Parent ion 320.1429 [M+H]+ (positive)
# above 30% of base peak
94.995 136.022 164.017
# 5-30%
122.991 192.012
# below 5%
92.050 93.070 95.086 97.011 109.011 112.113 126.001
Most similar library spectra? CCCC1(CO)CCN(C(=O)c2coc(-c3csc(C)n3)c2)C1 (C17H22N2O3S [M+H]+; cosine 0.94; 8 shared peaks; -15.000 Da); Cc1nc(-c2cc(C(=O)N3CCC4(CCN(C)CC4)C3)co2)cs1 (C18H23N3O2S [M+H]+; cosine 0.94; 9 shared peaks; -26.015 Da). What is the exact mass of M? 319.1354. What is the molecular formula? C16H21N3O2S. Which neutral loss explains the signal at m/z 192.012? C7H16N2. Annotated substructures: amide, primary amine, piperidine, furan, thiazole. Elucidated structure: Cc1nc(-c2cc(C(=O)N3CCCC(C)C3CN)co2)cs1. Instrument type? Bruker timsTOF Pro 2. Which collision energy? 60 eV. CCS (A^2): 183.7.
